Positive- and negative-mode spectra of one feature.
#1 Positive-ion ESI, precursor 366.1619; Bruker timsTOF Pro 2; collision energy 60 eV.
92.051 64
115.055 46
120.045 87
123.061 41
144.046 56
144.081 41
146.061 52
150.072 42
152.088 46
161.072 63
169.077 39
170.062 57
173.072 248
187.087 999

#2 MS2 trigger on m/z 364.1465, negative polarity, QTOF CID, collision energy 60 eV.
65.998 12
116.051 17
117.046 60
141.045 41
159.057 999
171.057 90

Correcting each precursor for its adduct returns 365.1546 from 366.1619 as [M+H]+; 365.1538 from 364.1465 as [M-H]-.
FORMULA: C21H20FN3O2
FRAGMENTS: from the [M-H]- precursor, 159.057 C9H7N2O-, 141.045 C9H5N2-, 117.046 C7H5N2-
SMILES: O=C(CCCc1nc2ccccc2c(=O)[nH]1)N1CCc2ccc(F)cc2C1
NAME: 2-[4-(7-fluoro-1,2,3,4-tetrahydroisoquinolin-2-yl)-4-oxobutyl]-3,4-dihydroquinazolin-4-one
